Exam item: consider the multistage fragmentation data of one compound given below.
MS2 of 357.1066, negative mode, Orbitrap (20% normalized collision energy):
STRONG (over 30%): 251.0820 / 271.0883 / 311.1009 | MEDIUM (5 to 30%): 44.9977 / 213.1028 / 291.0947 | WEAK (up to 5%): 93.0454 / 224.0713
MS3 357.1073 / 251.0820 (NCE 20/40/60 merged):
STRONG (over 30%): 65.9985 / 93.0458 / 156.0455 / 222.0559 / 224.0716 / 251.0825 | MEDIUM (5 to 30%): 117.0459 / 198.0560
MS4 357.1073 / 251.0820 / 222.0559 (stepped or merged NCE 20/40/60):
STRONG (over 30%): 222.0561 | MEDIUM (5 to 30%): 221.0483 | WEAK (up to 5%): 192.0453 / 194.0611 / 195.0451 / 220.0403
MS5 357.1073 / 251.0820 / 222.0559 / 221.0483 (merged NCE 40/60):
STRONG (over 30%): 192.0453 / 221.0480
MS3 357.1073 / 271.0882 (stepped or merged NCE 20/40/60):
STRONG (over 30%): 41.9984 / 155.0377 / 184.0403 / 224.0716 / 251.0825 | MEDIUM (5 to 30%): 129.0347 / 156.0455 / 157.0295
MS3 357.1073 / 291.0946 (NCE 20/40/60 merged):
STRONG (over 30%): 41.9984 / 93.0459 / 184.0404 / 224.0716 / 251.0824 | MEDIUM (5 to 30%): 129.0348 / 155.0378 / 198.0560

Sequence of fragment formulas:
C16H16F3N2O4-, minus CH5F3O2 gives C15H11N2O2-, minus CH3N gives C14H8NO2-, minus H gives C14H7NO2-
C16H16F3N2O4-, minus CH4F2O2 gives C15H12FN2O2-
C16H16F3N2O4-, minus CH3FO2 gives C15H13F2N2O2-
Adduct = [M+HCOO]-
Formula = C15H15F3N2O2
Smiles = N#CCCCNC(=O)C1Cc2ccccc2OC1C(F)(F)F
